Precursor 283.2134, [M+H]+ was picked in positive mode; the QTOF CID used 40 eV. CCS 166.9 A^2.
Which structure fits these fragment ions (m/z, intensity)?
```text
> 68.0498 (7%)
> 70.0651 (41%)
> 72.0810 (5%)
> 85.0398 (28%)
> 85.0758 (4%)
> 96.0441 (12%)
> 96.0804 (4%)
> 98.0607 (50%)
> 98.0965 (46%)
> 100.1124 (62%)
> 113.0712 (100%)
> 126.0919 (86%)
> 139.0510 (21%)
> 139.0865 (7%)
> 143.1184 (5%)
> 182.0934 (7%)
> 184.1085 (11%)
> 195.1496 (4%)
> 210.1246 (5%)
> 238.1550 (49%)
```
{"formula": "C14H26N4O2", "groups": "urea; pyrrolidine", "smiles": "C(=C)(C)CN(CC)C(=O)NC1CCN(C(=O)NCC)C1", "name": "N-ethyl-3-{[ethyl(2-methylprop-2-en-1-yl)carbamoyl]amino}pyrrolidine-1-carboxamide"}
